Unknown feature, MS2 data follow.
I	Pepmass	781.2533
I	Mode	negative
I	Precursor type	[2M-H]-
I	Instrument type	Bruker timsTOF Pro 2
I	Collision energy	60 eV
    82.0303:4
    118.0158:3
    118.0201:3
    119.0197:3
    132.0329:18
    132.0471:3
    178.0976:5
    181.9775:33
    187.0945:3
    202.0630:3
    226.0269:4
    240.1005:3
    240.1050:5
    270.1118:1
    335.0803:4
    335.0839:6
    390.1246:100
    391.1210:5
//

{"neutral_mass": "391.1314", "precursor_ion": "C34H41N10O8S2-", "fragments": "178.0976 C9H12N3O-, 132.0471 C8H6NO-", "formula": "C17H21N5O4S", "rdbe": "10", "groups": "sulfonamide; pyridine; pyrazole", "smiles": "CCc1noc2ncc(S(=O)(=O)NC3CCCOC3c3cnn(C)c3)cc12", "name": "3-ethyl-N-[(2R,3S)-2-(1-methyl-1H-pyrazol-4-yl)oxan-3-yl]-[1,2]oxazolo[5,4-b]pyridine-5-sulfonamide"}
